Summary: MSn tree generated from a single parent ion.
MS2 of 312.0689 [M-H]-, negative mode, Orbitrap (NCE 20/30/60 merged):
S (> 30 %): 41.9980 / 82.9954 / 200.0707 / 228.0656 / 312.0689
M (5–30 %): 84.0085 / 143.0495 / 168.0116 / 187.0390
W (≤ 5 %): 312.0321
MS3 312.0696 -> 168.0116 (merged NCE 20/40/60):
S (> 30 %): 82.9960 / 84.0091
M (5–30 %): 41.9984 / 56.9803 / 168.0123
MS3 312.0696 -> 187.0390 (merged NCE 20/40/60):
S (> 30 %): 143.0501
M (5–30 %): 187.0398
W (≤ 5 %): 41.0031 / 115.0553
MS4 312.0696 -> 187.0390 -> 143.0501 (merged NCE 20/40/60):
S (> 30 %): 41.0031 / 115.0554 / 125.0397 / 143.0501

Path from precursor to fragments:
C17H14NO3S- -(C10H8O)-> C7H6NO2S-
Formula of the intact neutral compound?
C17H15NO3S
Which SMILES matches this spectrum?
C(=O)(NCC(O)c1ccc(-c2ccco2)cc1)c1cccs1
